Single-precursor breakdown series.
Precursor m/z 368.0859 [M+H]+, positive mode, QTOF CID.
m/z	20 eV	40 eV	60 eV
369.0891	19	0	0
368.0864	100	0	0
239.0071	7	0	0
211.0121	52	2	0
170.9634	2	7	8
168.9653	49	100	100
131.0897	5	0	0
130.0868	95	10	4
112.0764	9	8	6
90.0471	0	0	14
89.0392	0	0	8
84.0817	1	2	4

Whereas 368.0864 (C17H23BrNO3+) is the most intense fragment under gentle conditions, 168.9653 (C7H6Br+) prevails under harsh ones.
Product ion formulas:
211.0121 C10H12Br+; 168.9653 C7H6Br+; 130.0868 C6H12NO2+; 90.0471 C7H6+
Which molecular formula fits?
C17H22BrNO3
Structure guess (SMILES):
C1CN(C(=O)C(CC)Cc2ccccc2Br)CCC1C(=O)O
What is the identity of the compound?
1-{2-[(2-bromophenyl)methyl]butanoyl}piperidine-4-carboxylic acid
